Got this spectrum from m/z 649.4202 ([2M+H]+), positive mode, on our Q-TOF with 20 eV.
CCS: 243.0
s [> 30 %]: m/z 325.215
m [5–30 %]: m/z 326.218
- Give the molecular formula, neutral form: C18H24N6
- Identify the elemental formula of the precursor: C36H49N12+
